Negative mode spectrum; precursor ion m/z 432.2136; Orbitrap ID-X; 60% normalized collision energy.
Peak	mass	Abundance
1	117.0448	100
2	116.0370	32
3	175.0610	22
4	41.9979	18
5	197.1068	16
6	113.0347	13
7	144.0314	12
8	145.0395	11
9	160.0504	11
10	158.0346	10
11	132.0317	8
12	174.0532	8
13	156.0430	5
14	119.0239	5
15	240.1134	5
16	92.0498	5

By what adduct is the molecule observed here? [M-H]-
Which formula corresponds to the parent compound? C23H27N7O2
Annotated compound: 4-[5-(1-anilinocyclohexyl)tetrazol-1-yl]-N'-propanoylbenzohydrazide
Deduced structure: CCC(=O)NNC(=O)c1ccc(-n2nnnc2C2(Nc3ccccc3)CCCCC2)cc1
